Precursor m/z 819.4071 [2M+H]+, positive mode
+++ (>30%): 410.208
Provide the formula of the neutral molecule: C23H27N3O4
Determine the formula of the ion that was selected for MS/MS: C46H55N6O8+
Instrument: Bruker timsTOF Pro 2
Which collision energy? 20 eV
Collision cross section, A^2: 280.6
